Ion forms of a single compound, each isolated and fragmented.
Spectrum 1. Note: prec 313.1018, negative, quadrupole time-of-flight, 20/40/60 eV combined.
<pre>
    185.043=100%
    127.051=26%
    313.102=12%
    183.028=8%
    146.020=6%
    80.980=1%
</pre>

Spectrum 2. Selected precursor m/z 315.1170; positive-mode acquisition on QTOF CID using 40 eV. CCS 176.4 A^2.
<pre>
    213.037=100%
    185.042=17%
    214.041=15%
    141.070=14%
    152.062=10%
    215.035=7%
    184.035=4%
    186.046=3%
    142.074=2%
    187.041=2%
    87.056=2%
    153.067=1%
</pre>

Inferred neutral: 314.1091 from 313.1018 as [M-H]-; 314.1097 from 315.1170 as [M+H]+
From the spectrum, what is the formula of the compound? C17H18N2O2S
For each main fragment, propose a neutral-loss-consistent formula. from the [M+H]+ precursor, 213.037 C13H9OS+; 185.042 C12H9S+; 184.035 C12H8S+
What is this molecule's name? N-[2-({4H,5H-naphtho[1,2-b]thiophen-2-yl}formamido)ethyl]acetamide
SMILES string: CC(=O)NCCNC(=O)c1cc2c(s1)-c1ccccc1CC2
